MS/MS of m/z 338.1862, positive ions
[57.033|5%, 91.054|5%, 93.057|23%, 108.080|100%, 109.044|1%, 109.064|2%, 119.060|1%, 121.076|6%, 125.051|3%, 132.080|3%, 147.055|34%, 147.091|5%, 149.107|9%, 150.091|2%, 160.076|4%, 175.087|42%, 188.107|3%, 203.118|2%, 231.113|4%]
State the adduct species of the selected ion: [M+H]+
Exact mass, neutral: 337.1790
Assigned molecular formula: C20H23N3O2
What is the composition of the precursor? C20H24N3O2+
Does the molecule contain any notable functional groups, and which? amide, urea, benzene ring
Structural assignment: CCC(=O)N1CCCc2ccc(NC(=O)Nc3cccc(C)c3)cc21
Which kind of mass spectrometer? Orbitrap ID-X
Energy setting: 60% (normalized)
